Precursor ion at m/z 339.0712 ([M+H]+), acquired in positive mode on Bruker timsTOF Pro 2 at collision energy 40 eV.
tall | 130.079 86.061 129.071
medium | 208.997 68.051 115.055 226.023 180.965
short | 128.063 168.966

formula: C15H19BrN2O2
fragments: 208.997 C10H10Br+, 130.079 C10H10+, 129.071 C10H9+, 86.061 C4H8NO+, 68.051 C4H6N+
smiles: O=C(NCC1(c2ccccc2Br)CC1)C1CC(O)CN1
